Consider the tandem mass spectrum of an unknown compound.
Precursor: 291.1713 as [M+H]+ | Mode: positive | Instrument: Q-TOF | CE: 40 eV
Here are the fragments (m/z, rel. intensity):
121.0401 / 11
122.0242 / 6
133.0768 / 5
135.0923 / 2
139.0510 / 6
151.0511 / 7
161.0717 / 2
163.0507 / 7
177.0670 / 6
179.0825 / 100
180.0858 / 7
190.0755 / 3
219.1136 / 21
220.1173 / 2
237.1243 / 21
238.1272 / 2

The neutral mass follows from [M+H]+ as 291.1713 - 1.0073 = 290.1640 Da.
The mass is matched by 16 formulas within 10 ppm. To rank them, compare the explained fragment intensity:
C16H22N2O3 +3.4 ppm, 93%
C11H23ClN6O +6.3 ppm, 79%
C9H22N8OS +1.0 ppm, 56%
C10H23N6O2P +6.9 ppm, 14%
C9H19FN8O2 +8.7 ppm, 14%
Formula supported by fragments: C16H22N2O3, +3.4 ppm, RDBE 7.
Breaking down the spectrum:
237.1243 C12H17N2O3+, loss of C4H6
219.1136 C12H15N2O2+, loss of C4H8O
179.0825 C9H11N2O2+, loss of C7H12O
177.0670 C9H9N2O2+, loss of C7H14O
163.0507 C8H7N2O2+, loss of C8H16O
151.0511 C7H7N2O2+, loss of C9H16O
133.0768 C8H9N2+, loss of C8H14O3
122.0242 C6H4NO2+, loss of C10H19NO
121.0401 C6H5N2O+, loss of C10H18O2
Fragment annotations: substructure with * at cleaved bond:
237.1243 *OC(=O)c1ccc(N2CC(C)OC(C)C2)nc1
219.1136 *C(=O)c1ccc(N2CC(C)OC(C)C2)nc1
122.0242 *OC(=O)c1ccc(*)nc1
With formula C16H22N2O3, the structure that explains the spectrum is CC1CN(c2ccc(C(=O)OC3CCC3)cn2)CC(C)O1.
Stereo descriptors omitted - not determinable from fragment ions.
